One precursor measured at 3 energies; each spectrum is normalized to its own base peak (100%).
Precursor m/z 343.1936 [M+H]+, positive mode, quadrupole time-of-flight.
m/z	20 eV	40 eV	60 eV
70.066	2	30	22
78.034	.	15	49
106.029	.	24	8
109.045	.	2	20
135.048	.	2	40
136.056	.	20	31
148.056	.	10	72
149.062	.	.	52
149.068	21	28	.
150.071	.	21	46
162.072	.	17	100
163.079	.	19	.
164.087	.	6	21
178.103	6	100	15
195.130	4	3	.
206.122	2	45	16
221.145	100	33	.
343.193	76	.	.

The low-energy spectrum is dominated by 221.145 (C13H18FN2+), the high-energy spectrum by 162.072 (C10H9FN+).
Fragments: 221.145 C13H18FN2+; 206.122 C12H15FN2+; 178.103 C11H13FN+; 164.087 C10H11FN+; 163.079 C10H10FN+; 162.072 C10H9FN+; 150.071 C9H9FN+; 149.062 C9H8FN+
Formula: C19H23FN4O
Smiles: CC(NC(=O)c1ccccn1)c1cc(F)ccc1N1CCN(C)CC1
Name: N-{1-[5-fluoro-2-(4-methylpiperazin-1-yl)phenyl]ethyl}pyridine-2-carboxamide
